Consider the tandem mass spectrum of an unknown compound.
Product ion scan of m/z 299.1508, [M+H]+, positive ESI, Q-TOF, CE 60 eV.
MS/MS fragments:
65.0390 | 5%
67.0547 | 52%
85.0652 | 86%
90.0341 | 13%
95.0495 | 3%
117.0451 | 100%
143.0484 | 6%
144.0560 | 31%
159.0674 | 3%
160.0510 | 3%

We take [M+H]+, so the intact neutral weighs 299.1508 - 1.0073 = 298.1435 Da.
Against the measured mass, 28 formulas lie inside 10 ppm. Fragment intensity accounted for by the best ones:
C9H18N10S -0.5 ppm, 100%
C16H18N4O2 +1.8 ppm, 100%
C9H15FN10O +7.0 ppm, 100%
Candidates C16H18N4O2 and C9H18N10S share identical fragment coverage; final call C16H18N4O2 (+1.8 ppm, RDBE 10).
Diagnostic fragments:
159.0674 C8H7N4+, loss of C8H12O2
117.0451 C7H5N2+, loss of C9H14N2O2
85.0652 C5H9O+, loss of C11H10N4O
67.0547 C5H7+, loss of C11H12N4O2
65.0390 C5H5+, loss of C11H14N4O2
Substructure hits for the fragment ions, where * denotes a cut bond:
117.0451 *c1nccc2[nH]ccc12
85.0652 *OC1(*)CCCC1
67.0547 *C1(*)CCCC1
65.0390 *C1(*)CCCC1
Top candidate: 5-(1-ethoxycyclopentyl)-3-{1H-pyrrolo[3,2-c]pyridin-4-yl}-1,2,4-oxadiazole, C16H18N4O2, SMILES CCOC1(c2nc(-c3nccc4[nH]ccc34)no2)CCCC1
